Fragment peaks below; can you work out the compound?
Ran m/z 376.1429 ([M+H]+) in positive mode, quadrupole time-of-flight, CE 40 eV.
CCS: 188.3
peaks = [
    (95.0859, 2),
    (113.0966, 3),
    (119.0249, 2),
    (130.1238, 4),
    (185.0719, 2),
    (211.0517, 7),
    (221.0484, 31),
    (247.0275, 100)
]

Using [M+H]+, the arithmetic 376.1429 - 1.0073 gives 375.1356 Da for M.
Candidates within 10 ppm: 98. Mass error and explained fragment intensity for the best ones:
C14H19F2N5O5 +0.5 ppm, 100%
C19H22ClN3O3 +1.7 ppm, 100%
C18H22N3O4P +2.2 ppm, 100%
Fragments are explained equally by C19H22ClN3O3 and C14H19F2N5O5; identified formula C19H22ClN3O3 (+1.7 ppm, RDBE 10).
The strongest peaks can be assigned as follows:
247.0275 C12H8ClN2O2+, loss of C7H15NO
221.0484 C11H10ClN2O+, loss of C8H13NO2
130.1238 C7H16NO+, loss of C12H7ClN2O2
What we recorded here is N-[2-(2-chlorophenoxy)pyridin-4-yl]-2-ethyl-2-(hydroxymethyl)pyrrolidine-1-carboxamide, with formula C19H22ClN3O3 and SMILES CCC1(CO)CCCN1C(=O)Nc1ccnc(Oc2ccccc2Cl)c1.
